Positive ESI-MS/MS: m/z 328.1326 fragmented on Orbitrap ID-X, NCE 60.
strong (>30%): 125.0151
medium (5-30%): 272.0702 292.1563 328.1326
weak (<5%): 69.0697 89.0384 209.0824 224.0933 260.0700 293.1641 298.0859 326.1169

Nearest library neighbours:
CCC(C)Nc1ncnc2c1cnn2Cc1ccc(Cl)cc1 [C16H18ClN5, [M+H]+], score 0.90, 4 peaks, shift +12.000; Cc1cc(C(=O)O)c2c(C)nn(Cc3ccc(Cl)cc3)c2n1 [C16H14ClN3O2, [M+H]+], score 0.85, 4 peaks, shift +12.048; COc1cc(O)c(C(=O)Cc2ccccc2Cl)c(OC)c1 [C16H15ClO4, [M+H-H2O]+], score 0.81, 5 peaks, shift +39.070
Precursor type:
[M+H]+
What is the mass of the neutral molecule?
327.1251
Proposed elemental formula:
C17H18ClN5
Please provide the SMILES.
Clc1ccc(Cn2ncc3c(N4CCCCC4)ncnc32)cc1
